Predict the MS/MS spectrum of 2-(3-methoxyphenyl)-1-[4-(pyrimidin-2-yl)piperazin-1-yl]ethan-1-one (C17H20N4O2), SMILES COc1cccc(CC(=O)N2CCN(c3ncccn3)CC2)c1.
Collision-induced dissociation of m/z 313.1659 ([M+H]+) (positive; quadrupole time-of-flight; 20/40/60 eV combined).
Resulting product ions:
tall (over 30%): 121.0652 [C8H9O+]	122.0716 [C6H8N3+]	165.1140 [C8H13N4+]	313.1662 [C17H21N4O2+] | medium (5 to 30%): 77.0386 [C6H5+]	80.0495 [C5H6N+]	91.0546 [C7H7+]	95.0606 [C5H7N2+]
CCS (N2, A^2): 168.5
